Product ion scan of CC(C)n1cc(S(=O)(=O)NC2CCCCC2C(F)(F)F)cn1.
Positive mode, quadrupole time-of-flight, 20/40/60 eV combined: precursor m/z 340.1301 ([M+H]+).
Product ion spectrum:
strong (>30%): 130.9915 [C3H3N2O2S+] 298.0838 [C10H15F3N3O2S+] 340.1308 [C13H21F3N3O2S+]
medium (5-30%): 69.0449 [C3H5N2+] 111.0611 128.0873 [C7H11FN+] 131.0672 [C7H9F2+] 148.0181 300.0805
weak (<5%): 108.0811 109.0450 [C7H6F+] 166.0842 [C7H11F3N+]
